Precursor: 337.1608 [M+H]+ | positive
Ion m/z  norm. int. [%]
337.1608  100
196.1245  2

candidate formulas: C9H20F4N6O3 (+0.7 ppm), C15H21FN6S (+0.8 ppm), C14H20N6O4 (-3.2 ppm), C15H29O4PS (+3.3 ppm), C14H26ClFN4S (-4.6 ppm); 24 CHNOPSFCl formulas within 5 ppm
formula: C15H21FN6S
rdbe: 8
smiles: Cc1nnc(N2CCN(c3ncnc(C(C)(C)C)c3F)CC2)s1
name: 4-Tert-butyl-5-fluoro-6-(4-(5-methyl-1,3,4-thiadiazol-2-yl)piperazin-1-yl)pyrimidine
instrument: Orbitrap ID-X
collision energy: NCE 20
